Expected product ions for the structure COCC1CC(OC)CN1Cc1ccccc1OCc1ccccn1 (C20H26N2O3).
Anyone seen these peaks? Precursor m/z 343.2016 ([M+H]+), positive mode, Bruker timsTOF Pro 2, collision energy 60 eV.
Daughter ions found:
ProductMz, abundance
65.039, 9
92.050, 100
154.066, 21
155.072, 11
168.081, 12
170.096, 18
183.069, 19
196.076, 11
Collision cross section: 172.7
